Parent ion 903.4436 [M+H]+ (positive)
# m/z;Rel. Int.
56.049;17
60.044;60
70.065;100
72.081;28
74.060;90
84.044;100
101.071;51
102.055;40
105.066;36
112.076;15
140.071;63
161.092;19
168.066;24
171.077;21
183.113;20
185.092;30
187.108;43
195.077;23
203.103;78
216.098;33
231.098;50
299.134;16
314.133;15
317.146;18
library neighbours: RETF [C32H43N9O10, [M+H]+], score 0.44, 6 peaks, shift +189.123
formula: C37H62N10O16
diagnostic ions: 70.065 = pyrrolinium (proline/pyrrolidine immonium)
smiles: CC(NC(=O)C1CCCN1C(=O)C(C)NC(=O)C(NC(=O)C(CCC(N)=O)NC(=O)C(CO)NC(=O)C(NC(=O)C(CCC(=O)O)NC(=O)C(N)C(C)O)C(C)O)C(C)C)C(=O)O
name: Rhodopsin Epitope Tag
instrument: Orbitrap ID-X, MSn scans merged into one pseudo-MS2
collision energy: merged NCE 20/30/40/60
